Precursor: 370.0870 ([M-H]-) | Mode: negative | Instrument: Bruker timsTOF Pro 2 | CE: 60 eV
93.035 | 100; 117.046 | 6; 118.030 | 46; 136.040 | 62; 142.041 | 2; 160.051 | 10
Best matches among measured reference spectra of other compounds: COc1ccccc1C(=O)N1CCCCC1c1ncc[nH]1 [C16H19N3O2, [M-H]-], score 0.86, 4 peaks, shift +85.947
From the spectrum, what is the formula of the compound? C18H17N3O4S
Give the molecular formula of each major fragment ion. 136.040 C7H6NO2-; 118.030 C7H4NO-; 93.035 C6H5O-
Annotation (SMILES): Cc1cc(-c2csc(NC(=O)COc3ccc(C(N)=O)cc3)n2)c(C)o1
